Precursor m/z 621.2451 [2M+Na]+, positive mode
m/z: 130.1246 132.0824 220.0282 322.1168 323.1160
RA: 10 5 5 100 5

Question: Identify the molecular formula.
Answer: C16H17N3O3
Question: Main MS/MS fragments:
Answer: 322.1168 C16H17N3NaO3+, 132.0824 C9H10N+
Question: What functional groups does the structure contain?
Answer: amide; benzene ring; pyrazole
Question: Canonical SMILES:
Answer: O=C(NCc1cccc2c1OCCO2)c1cc(C2CC2)[nH]n1
Question: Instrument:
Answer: Bruker timsTOF Pro 2
Question: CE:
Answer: 60 eV
Question: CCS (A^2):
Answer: 242.6
